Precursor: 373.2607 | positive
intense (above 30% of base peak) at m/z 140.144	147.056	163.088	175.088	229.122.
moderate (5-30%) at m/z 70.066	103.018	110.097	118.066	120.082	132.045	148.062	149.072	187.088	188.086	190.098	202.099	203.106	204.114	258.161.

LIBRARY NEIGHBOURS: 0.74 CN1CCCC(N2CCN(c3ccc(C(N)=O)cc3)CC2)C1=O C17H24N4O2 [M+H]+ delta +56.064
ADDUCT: [M+H]+
FORMULA: C21H32N4O2
FRAGMENTS: 258.161 C15H20N3O+; 187.088 C11H11N2O+; 175.088 C10H11N2O+; 163.088 C9H11N2O+; 147.056 C8H7N2O+; 140.144 C9H18N+; 120.082 C8H10N+; 70.066 C4H8N+
SMILES: CC(C)(C)CN1CCCC(N2CCN(c3ccc(C(N)=O)cc3)CC2)C1=O
INSTRUMENT: Bruker timsTOF Pro 2
COLLISION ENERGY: 60 eV
CCS: 201.8
